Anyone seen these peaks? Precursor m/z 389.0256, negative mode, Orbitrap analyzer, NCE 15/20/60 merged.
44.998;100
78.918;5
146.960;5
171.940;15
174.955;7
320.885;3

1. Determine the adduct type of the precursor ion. [M+HCOO]-
2. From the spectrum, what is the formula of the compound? C15H13BrN4O
3. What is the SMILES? N#Cc1cc(N2CCC(Oc3ccncc3Br)C2)ccn1
